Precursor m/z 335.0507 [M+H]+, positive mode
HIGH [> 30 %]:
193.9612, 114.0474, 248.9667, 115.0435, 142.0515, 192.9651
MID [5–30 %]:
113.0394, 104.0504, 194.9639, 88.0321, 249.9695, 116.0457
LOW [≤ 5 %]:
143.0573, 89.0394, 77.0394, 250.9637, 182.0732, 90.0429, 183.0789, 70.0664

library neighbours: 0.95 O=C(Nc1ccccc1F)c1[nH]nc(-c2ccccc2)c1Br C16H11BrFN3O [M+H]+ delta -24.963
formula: C14H15BrN4O
diagnostic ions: 77.0394 = phenyl
smiles: NC1CCN(C(=O)c2[nH]nc(-c3ccccc3)c2Br)C1
instrument: Bruker timsTOF Pro 2
collision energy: 60 eV
ccs: 167.3
